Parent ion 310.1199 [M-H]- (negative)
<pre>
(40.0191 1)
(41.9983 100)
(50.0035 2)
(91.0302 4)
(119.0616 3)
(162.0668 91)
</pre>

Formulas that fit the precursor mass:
C17H17N3O3 (+0.6 ppm), C15H19F2N3S (+1.3 ppm), C10H23ClN5O2P (-2.0 ppm), C14H24ClF2NS (-4.6 ppm), C15H22NO4P (-4.7 ppm); 19 CHNOPSFCl formulas within 5 ppm
What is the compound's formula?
C17H17N3O3
Fingerprint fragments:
41.9983 = cyanate
Can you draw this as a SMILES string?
O=C(NCC(C(=O)O)c1ccccc1)c1ccnc(C2CC2)n1
Which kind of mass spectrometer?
Orbitrap ID-X, MSn scans merged into one pseudo-MS2
Energy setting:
NCE 15/20/40/60 merged
